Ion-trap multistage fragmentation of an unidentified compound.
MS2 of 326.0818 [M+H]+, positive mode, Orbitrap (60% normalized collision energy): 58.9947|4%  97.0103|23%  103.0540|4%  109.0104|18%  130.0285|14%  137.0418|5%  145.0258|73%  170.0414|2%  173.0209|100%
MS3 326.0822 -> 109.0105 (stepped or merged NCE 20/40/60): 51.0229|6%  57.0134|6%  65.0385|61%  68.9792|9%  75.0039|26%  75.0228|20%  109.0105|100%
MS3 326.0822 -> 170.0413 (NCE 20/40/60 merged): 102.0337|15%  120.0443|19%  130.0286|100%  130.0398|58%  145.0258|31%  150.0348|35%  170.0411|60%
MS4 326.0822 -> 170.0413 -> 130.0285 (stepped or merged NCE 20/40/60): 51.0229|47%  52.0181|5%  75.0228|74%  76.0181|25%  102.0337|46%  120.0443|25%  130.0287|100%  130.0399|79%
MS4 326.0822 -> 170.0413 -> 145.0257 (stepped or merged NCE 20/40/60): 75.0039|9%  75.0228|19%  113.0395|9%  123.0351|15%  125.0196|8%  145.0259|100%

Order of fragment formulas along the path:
C16H15F3NOS+ -(C10H10F3NO)-> C6H5S+
C16H15F3NOS+ -(C8H9FS)-> C8H6F2NO+ -(F2H2)-> C8H4NO+
Best-fit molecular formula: C16H14F3NOS
Which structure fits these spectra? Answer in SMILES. O=C(NCC1(c2cccs2)CC1)c1ccccc1C(F)(F)F
